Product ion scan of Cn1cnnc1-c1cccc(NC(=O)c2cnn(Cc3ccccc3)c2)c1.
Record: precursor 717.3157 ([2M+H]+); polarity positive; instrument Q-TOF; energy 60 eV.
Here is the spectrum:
359.162 (100, C20H19N6O+), 91.055 (17, C7H7+), 265.145 (7)
CCS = 267.0
